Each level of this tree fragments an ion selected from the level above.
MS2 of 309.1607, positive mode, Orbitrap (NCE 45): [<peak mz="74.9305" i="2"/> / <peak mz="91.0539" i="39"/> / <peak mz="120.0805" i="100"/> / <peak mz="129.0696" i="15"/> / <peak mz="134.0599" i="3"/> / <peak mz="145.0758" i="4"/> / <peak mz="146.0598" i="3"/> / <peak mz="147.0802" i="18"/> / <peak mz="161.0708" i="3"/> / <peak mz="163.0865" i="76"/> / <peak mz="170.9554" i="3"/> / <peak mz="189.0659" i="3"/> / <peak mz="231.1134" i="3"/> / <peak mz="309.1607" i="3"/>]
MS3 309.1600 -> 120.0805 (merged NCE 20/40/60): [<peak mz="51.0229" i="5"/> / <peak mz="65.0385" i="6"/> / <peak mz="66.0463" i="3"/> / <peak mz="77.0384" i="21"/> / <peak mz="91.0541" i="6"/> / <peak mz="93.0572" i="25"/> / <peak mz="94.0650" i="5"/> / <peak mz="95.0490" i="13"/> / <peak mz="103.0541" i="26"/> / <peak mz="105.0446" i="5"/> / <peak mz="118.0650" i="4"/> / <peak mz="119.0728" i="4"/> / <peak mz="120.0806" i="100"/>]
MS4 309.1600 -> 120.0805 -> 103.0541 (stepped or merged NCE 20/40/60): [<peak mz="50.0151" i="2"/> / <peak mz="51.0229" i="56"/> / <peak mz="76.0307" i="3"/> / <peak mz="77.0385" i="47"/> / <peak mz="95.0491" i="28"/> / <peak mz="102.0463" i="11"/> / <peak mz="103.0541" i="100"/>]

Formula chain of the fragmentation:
C19H21N2O2+ -(C11H11NO2)-> C8H10N+ -(H3N)-> C8H7+
Adduct: [M+H]+
Formula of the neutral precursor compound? C19H20N2O2
Please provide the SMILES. O=C(CCCc1ccccc1)Nc1ccc2c(c1)C(=O)NCC2
